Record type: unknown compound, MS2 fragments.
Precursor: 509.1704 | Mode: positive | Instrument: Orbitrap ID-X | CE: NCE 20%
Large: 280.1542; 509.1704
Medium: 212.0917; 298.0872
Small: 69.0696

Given [M+H]+, one obtains M = 509.1704 - 1.0073 = 508.1631 Da.
Of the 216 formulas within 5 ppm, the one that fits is C25H27F3N2O4S (-2.4 ppm, RDBE 12).
Assign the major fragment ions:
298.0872 C15H15F3NS+, loss of C10H13NO4
212.0917 C10H14NO4+, loss of C15H14F3NS
Cleaved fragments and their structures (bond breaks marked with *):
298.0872 *CCCCCSc1ccnc2cc(C(F)(F)F)ccc12
212.0917 *Oc1coc(CN2CCOCC2)cc1=O
Pretty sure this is O=c1cc(CN2CCOCC2)occ1OCCCCCSc1ccnc2cc(C(F)(F)F)ccc12 - formula checks out as C25H27F3N2O4S.
